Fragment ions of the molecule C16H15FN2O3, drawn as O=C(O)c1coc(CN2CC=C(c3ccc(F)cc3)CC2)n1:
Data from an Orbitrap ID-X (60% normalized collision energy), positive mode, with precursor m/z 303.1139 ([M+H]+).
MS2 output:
{42.0338:100|43.0178:6|44.0495:3|54.0338:5|98.0235:4|108.0112:12|126.0184:13|146.0525:16|155.0449:70|161.0760:15|190.1027:5}
